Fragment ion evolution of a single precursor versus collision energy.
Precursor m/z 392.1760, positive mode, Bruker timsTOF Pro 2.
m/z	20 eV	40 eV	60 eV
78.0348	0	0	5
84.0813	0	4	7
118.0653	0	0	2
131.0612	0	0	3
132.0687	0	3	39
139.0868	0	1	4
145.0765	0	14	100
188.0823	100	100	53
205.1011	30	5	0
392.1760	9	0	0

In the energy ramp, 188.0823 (C10H10N3O+) starts as the base peak and 145.0765 (C9H9N2+) ends as it.
{"adduct": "[M+H]+", "formula": "C18H25N5O3S", "smiles": "O=C(NCCc1cn2ccccc2n1)N1CCCC(N2CCCS2(=O)=O)C1", "name": "3-(1,1-dioxo-1lambda6,2-thiazolidin-2-yl)-N-(2-{imidazo[1,2-a]pyridin-2-yl}ethyl)piperidine-1-carboxamide"}
